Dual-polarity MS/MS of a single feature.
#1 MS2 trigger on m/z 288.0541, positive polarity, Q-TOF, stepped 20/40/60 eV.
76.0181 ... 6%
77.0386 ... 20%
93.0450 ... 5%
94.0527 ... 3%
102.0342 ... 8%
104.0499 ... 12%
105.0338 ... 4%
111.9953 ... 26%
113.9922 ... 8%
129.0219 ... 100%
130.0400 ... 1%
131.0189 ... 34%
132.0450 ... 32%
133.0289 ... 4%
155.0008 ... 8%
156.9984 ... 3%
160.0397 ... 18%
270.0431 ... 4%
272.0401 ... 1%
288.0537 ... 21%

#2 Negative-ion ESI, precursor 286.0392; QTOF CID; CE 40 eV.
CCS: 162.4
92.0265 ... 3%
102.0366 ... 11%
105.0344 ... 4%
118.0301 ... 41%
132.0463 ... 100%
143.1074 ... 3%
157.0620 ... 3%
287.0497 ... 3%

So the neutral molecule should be 287.0468 from 288.0541 as [M+H]+; 287.0465 from 286.0392 as [M-H]-.
- Give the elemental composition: C14H10ClN3O2
- Which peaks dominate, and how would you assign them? from the [M-H]- precursor, 132.0463 C8H6NO-, 118.0301 C7H4NO-, 102.0366 C7H4N-
- Name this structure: 2-(1,2-benzoxazol-3-yl)-N-(5-chloropyridin-2-yl)acetamide
- Compound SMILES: O=C(Cc1noc2ccccc12)Nc1ccc(Cl)cn1
